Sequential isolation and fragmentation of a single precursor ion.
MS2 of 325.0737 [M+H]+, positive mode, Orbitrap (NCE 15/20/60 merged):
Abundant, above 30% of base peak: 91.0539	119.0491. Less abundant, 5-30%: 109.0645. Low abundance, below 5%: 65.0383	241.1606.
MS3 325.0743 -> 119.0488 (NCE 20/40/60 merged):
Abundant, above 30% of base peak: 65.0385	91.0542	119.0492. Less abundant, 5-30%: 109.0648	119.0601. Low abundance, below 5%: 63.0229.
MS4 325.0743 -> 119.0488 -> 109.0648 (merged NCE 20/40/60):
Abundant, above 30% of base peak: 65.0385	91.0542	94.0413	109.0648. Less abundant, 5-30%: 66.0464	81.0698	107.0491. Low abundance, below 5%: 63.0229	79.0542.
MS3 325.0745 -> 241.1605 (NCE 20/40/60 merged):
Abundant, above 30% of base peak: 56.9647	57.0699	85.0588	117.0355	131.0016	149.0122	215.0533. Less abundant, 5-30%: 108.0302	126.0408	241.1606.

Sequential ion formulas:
C18H14ClN2O2+ -(C10H7ClN2O)-> C8H7O+
Formula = C18H13ClN2O2
Smiles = Cc1ccc(C(=O)Oc2cc(Cl)nnc2-c2ccccc2)cc1
